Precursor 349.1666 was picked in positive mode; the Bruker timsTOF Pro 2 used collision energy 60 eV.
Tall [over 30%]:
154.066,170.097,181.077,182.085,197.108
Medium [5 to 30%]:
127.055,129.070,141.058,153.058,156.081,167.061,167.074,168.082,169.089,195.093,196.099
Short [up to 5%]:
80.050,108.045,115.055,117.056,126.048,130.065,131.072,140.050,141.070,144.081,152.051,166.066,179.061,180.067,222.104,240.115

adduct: [M+H]+
neutral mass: 348.1586
precursor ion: C20H21N4O2+
fragments: 197.108 C13H13N2+, 182.085 C12H10N2+, 181.077 C12H9N2+, 154.066 C11H8N+, 153.058 C11H7N+
formula: C20H20N4O2
rdbe: 13
groups: amide; aniline nitrogen; benzene ring; pyridine
smiles: CN(C)c1ccc(-c2cncc(C(=O)NCc3cccc(=O)[nH]3)c2)cc1
